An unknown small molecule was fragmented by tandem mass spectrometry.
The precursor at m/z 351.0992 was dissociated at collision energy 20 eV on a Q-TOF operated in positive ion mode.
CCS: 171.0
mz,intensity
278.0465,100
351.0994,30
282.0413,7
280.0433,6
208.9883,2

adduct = [M+H]+
formula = C14H17F3N2O3S
smiles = CN(C)C(=O)C1CCCN1S(=O)(=O)c1cccc(C(F)(F)F)c1
